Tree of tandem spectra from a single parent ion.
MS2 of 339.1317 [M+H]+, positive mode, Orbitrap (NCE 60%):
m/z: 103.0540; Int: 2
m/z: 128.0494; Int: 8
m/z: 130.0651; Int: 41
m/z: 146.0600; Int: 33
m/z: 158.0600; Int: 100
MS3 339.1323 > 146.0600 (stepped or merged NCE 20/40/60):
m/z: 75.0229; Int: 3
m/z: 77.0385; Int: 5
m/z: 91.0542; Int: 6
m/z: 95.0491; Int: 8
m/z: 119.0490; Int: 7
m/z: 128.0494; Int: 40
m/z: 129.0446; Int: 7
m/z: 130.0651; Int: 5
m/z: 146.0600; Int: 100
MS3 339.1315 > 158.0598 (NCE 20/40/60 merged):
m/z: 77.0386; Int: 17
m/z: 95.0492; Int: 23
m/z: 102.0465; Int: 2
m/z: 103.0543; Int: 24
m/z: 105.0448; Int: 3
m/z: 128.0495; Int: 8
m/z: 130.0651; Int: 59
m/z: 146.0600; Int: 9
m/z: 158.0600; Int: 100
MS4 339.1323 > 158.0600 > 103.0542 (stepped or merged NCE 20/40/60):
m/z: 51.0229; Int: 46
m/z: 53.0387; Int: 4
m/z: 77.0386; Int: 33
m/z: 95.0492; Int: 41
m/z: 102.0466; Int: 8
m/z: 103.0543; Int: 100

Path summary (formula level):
C17H18F3N2O2+ -(C7H10F3NO)-> C10H8NO+ -(C2HNO)-> C8H7+
formula: C17H17F3N2O2
smiles: O=C(c1cnc2ccccc2c1)N1CCCC(O)(C(F)(F)F)CC1
